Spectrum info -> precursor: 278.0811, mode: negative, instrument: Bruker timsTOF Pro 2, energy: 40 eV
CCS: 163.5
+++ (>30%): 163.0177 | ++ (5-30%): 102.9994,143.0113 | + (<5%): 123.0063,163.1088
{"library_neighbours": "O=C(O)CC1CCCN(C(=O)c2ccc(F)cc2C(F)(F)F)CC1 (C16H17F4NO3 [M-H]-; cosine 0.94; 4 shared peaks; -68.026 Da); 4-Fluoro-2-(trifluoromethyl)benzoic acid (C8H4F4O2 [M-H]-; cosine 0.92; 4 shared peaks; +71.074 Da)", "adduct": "[M-H]-", "formula": "C12H13F4NO2", "precursor_ion": "C12H12F4NO2-", "fragments": "163.0177 C7H3F4-, 143.0113 C7H2F3-", "name": "4-fluoro-N-(1-hydroxybutan-2-yl)-2-(trifluoromethyl)benzamide", "smiles": "CCC(CO)NC(=O)c1ccc(F)cc1C(F)(F)F"}
